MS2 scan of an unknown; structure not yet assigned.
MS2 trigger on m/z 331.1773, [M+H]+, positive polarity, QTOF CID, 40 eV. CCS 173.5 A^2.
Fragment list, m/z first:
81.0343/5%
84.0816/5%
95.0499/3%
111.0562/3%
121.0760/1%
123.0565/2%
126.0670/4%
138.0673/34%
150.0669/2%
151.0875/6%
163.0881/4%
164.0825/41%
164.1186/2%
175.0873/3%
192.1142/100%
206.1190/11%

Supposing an [M+H]+ ion, M works out to 331.1773 - 1.0073 = 330.1700 Da.
Candidate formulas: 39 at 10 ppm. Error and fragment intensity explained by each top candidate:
C10H22N10OS +0.4 ppm, 100%
C17H22N4O3 +2.5 ppm, 100%
C11H23N8O2P +5.6 ppm, 100%
Equal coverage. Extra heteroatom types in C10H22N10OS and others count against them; C17H22N4O3 stands (+2.5 ppm, RDBE 9).
Explained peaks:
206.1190 C12H16NO2+, loss of C5H7N3O
192.1142 C10H14N3O+, loss of C7H9NO2
164.0825 C8H10N3O+, loss of C9H13NO2
151.0875 C8H11N2O+, loss of C9H12N2O2
138.0673 C6H8N3O+, loss of C11H15NO2
Give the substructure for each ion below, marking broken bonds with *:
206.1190 *CCCC(C*)NC(=O)CCc1ccoc1
192.1142 *C1CCCN(c2nccn(C)c2=O)C1
151.0875 *CCC(=O)NC1CCCN(*)C1
Final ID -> Cn1ccnc(N2CCCC(NC(=O)CCc3ccoc3)C2)c1=O | C17H22N4O3
